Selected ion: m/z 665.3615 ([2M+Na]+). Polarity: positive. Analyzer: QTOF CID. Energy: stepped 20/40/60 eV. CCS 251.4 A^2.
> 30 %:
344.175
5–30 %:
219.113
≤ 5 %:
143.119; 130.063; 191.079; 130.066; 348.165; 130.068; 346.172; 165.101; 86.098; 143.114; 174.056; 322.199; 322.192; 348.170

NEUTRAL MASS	321.1853
FORMULA	C17H24FN3O2
SMILES	Cc1cc(F)ccc1CCNC(=O)NCC(=O)N1CCCCC1
NAME	3-[2-(4-fluoro-2-methylphenyl)ethyl]-1-[2-oxo-2-(piperidin-1-yl)ethyl]urea
